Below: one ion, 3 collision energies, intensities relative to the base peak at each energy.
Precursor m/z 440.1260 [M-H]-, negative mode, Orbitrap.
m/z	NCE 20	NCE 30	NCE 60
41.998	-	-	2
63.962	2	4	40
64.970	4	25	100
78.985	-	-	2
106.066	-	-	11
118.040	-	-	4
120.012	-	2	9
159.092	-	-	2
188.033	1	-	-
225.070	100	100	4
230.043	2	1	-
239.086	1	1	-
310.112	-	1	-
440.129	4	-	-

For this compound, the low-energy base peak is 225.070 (C10H13N2O2S-) and the high-energy base peak is 64.970 (HO2S-).
Formula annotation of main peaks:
225.070 C10H13N2O2S-, 106.066 C7H8N-, 64.970 HO2S-, 63.962 O2S-
Which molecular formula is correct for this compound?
C20H22F3N3O3S
Top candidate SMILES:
O=C(NCCS(=O)(=O)N1CCN(c2ccccc2)CC1)c1ccccc1C(F)(F)F
